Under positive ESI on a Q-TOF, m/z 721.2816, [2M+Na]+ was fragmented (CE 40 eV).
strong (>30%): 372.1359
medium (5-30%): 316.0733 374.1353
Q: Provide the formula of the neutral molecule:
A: C17H23N3O3S
